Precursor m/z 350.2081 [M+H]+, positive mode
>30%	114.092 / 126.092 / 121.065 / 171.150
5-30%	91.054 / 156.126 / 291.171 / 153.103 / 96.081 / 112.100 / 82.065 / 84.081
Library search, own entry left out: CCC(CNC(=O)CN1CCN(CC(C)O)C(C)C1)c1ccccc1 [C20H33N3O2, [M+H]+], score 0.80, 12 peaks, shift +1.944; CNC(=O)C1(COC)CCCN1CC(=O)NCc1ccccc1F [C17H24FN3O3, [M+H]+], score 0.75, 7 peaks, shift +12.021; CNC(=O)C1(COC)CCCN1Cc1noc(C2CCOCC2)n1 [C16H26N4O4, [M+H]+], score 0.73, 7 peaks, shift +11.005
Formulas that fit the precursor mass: C15H28FN3O5 (-1.4 ppm), C11H24F5N7 (-1.5 ppm), C18H27N3O4 (+1.9 ppm), C11H24FN9O3 (+6.3 ppm), C13H25F2N7O2 (-8.5 ppm); 29 CHNOPSFCl formulas within 10 ppm
Molecular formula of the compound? C18H27N3O4
Annotate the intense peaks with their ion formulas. 126.092 C7H12NO+, 121.065 C8H9O+, 114.092 C6H12NO+
Are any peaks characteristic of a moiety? 91.054 = benzyl/tropylium
Assigned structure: CNC(=O)C1(COC)CCCN1CC(=O)NCc1ccccc1OC
Instrument: Bruker timsTOF Pro 2
CE: 40 eV
Collision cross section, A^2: 186.2
